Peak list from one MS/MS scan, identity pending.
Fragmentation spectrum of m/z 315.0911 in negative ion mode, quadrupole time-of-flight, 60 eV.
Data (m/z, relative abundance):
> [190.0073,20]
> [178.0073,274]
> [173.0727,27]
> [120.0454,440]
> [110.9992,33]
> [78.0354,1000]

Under [M-H]-, neutral M equals 315.0911 + 1.0073 = 316.0984 Da.
60 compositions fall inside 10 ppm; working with C17H17ClN2O2 (+1.6 ppm; RDBE 10).
Identify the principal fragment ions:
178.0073 C9H5ClNO-, loss of C8H11NO
110.9992 C6H4Cl-, loss of C11H12N2O2
78.0354 C5H4N-, loss of C12H12ClNO2
Cleaved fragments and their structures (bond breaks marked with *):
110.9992 *c1ccc(Cl)cc1
78.0354 *c1cccnc1
Annotation: O=C(NC1(c2ccc(Cl)cc2)CCOCC1)c1cccnc1, C17H17ClN2O2
